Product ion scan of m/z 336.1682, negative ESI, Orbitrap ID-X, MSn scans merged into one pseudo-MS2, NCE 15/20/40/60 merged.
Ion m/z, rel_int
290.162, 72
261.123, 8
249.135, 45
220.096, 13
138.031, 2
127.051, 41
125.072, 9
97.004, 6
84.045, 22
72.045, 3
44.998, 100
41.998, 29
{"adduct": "[M+HCOO]-", "formula": "C14H21N5O2", "fragments": "290.162 C14H20N5O2-; 127.051 C5H7N2O2-; 41.998 CNO-", "smiles": "CCc1onc(C)c1NC(=O)NCc1c(C)nn(C)c1C"}
